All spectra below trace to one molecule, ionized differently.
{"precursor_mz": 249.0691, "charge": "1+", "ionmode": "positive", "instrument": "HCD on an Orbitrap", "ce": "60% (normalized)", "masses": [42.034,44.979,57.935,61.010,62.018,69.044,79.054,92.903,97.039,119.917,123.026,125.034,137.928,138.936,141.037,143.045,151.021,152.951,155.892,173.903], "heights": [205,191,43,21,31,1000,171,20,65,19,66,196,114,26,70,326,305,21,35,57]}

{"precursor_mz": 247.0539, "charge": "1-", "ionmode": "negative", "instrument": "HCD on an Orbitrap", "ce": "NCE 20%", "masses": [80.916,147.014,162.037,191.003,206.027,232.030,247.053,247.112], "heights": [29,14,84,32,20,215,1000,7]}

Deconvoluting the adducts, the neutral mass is 248.0618 from 249.0691 as [M+H]+; 248.0612 from 247.0539 as [M-H]-.
Question: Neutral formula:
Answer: C12H12N2O2S
Question: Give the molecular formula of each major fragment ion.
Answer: from the [M-H]- precursor, 232.030 C11H8N2O2S-
Question: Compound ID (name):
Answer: Enoximone
Question: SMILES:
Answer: c1cc(SC)ccc1C(=O)c1[nH]c(=O)[nH]c1C
